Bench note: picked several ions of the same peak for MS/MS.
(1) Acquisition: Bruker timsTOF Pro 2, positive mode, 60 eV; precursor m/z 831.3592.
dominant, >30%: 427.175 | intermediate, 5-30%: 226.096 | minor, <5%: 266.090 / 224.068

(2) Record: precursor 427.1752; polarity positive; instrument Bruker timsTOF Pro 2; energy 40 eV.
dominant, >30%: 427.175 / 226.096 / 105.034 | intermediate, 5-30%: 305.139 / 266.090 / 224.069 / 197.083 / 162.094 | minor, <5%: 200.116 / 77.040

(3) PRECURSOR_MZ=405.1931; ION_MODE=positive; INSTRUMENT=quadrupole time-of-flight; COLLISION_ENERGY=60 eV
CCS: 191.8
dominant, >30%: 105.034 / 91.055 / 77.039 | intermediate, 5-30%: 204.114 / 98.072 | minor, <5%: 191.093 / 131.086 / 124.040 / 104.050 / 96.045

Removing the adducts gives 404.1850 from 831.3592 as [2M+Na]+; 404.1860 from 427.1752 as [M+Na]+; 404.1858 from 405.1931 as [M+H]+.
1. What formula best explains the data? C23H24N4O3
2. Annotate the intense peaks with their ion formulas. from the [2M+Na]+ precursor, 427.175 C23H24N4NaO3+; 266.090 C13H13N3NaO2+; 226.096 C11H13N3NaO+
3. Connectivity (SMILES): CC(CNC(=O)c1ccccc1)c1noc(C2CCN(Cc3ccccc3)C2=O)n1
